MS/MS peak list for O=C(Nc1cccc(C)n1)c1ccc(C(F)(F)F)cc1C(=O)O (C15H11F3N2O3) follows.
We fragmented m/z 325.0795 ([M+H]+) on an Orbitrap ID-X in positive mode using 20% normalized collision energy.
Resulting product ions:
109.0759[1.00]
217.0110[0.23]
307.0692[0.67]
325.0797[0.72]
